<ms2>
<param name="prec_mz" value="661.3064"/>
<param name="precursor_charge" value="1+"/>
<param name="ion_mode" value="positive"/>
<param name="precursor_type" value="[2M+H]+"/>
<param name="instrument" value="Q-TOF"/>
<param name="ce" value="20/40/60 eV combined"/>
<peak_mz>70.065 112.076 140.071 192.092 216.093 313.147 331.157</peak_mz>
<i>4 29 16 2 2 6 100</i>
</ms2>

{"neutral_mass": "330.1492", "formula": "C17H19FN4O2", "fragments": "331.157 C17H20FN4O2+; 140.071 C7H10NO2+; 112.076 C6H10NO+; 70.065 C4H8N+", "diagnostic_ions": "70.065 = pyrrolinium (proline/pyrrolidine immonium)", "groups": "amide, benzene ring, pyrrolidine, pyrazole, aryl fluoride", "smiles": "CC(=O)N1CCCC1C(=O)Nc1cc(C)n(-c2cccc(F)c2)n1"}
